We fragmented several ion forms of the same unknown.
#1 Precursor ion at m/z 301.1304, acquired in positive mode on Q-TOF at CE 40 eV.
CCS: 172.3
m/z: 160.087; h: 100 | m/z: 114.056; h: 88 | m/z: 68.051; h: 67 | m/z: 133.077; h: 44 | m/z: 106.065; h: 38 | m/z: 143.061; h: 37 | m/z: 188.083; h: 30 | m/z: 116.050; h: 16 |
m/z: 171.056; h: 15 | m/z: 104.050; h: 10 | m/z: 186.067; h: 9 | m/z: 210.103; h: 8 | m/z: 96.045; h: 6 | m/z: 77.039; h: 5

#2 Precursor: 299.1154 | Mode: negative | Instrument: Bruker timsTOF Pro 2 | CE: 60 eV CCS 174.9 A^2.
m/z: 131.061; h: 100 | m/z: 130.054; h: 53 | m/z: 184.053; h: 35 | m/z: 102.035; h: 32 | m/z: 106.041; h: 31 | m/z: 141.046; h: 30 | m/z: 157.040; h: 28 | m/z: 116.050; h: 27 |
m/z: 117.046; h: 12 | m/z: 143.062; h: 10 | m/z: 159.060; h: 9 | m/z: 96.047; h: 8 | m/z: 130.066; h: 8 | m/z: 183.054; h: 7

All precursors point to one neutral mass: 300.1231 from 301.1304 as [M+H]+, 300.1227 from 299.1154 as [M-H]-.
- Identify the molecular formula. C15H16N4O3
- Product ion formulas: from the [M+H]+ precursor, 188.083 C10H10N3O+, 160.087 C9H10N3+, 143.061 C9H7N2+, 114.056 C5H8NO2+, 68.051 C4H6N+
- Report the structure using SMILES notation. O=C(O)C1CCC(C(=O)Nc2cnn(-c3ccccc3)c2)N1
- Best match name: (2S,5R)-5-[(1-phenyl-1H-pyrazol-4-yl)carbamoyl]pyrrolidine-2-carboxylic acid
